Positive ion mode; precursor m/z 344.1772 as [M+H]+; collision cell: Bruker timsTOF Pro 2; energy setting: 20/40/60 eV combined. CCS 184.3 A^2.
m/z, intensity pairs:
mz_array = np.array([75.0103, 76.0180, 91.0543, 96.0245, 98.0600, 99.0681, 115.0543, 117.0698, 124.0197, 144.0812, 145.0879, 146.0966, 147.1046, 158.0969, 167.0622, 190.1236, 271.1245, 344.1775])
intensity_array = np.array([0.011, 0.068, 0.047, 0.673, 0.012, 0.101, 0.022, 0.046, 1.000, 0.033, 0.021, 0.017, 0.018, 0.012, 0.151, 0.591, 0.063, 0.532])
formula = C19H22FN3O2
smiles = CN(CC1OCCN(C)C1c1ccccc1)C(=O)c1cncc(F)c1
